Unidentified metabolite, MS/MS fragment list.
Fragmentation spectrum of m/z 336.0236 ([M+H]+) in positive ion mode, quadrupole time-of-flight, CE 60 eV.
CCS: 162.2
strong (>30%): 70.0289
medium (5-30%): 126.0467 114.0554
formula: C15H14BrNO3
smiles: O=C(Oc1ccc2ccccc2c1Br)N1CCOCC1
name: 1-bromonaphthalen-2-yl morpholine-4-carboxylate
